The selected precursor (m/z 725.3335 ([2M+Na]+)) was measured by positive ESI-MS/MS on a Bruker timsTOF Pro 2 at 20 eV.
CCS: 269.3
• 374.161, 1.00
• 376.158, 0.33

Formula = C18H26ClN3O2
